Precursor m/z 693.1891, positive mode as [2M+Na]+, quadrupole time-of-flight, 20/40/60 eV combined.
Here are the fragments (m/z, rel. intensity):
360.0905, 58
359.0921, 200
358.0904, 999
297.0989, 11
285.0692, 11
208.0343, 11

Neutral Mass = 335.1003
Formula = C14H19F2NO4S
Rdbe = 5
